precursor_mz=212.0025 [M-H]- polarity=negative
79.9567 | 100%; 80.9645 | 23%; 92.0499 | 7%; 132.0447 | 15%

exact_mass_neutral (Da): 213.0096
What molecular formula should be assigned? C8H7NO4S
Key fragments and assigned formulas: 80.9645 HO3S-; 79.9567 O3S-
Any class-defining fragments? 79.9567 = SO3 radical anion
Title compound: Indoxyl sulfate
Structure, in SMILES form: O=S(=O)(O)Oc1c[nH]c2ccccc12
Where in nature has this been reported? Persicaria tinctoria, Isatis tinctoria, Calanthe triplicata and 1 more
Instrument: Orbitrap ID-X
Collision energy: NCE 60%
